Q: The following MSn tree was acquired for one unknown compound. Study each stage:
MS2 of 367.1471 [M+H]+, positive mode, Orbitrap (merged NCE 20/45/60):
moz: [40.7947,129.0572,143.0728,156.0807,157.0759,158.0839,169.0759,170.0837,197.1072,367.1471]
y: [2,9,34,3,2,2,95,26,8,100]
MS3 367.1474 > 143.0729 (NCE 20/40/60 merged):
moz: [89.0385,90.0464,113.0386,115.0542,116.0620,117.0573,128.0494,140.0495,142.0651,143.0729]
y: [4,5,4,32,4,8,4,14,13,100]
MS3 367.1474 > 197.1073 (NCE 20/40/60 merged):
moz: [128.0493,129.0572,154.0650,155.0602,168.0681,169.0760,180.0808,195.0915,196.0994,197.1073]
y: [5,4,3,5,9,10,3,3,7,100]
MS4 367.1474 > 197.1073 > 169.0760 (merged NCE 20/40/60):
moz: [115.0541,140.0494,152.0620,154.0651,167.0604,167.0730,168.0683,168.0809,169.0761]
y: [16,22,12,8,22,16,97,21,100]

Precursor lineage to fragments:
C21H23N2O2S+ -(C8H10O2S)-> C13H13N2+ -(C2H4)-> C11H9N2+
- Formula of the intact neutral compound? C21H22N2O2S
- Candidate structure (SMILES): Cc1ccc(S(=O)(=O)c2cnc3ccccc3c2N2CCCC2)cc1C
